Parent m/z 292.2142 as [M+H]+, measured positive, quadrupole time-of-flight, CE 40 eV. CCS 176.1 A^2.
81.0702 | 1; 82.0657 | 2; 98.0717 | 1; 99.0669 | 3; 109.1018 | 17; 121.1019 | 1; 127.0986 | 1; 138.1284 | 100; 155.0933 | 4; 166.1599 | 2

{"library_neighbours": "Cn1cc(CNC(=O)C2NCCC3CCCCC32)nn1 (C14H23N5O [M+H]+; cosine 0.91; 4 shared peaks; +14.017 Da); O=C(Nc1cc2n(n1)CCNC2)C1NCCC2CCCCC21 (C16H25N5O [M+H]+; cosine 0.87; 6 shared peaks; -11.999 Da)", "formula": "C15H25N5O", "precursor_ion": "C15H26N5O+", "rdbe": "6", "smiles": "CCn1nncc1CNC(=O)C1NCCC2CCCCC21", "name": "N-[(1-ethyl-1H-1,2,3-triazol-5-yl)methyl]-decahydroisoquinoline-1-carboxamide"}
